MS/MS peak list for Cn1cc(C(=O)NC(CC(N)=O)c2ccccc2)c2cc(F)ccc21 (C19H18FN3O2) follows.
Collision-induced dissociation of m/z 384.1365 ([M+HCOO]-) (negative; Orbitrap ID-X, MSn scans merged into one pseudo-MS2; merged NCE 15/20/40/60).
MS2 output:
41.998(15) 44.998(32) 58.030(21) 146.061(34) 191.062(49) 338.131(100)
